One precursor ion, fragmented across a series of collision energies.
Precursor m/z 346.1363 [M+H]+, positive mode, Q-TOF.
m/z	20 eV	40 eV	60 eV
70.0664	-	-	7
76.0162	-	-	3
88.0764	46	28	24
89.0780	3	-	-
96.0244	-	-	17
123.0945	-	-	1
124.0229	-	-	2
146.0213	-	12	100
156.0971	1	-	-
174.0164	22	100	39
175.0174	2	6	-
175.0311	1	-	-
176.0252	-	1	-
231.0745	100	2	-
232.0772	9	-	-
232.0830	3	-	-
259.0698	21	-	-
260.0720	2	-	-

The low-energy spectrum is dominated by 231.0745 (C10H10F3N2O+), the high-energy spectrum by 146.0213 (C6H3F3N+).
Question: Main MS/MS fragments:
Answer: 259.0698 C11H10F3N2O2+; 231.0745 C10H10F3N2O+; 174.0164 C7H3F3NO+; 146.0213 C6H3F3N+; 88.0764 C4H10NO+
Question: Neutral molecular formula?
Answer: C15H18F3N3O3
Question: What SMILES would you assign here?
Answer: CCC(NC(=O)c1cccnc1C(F)(F)F)C(=O)N1CCOCC1
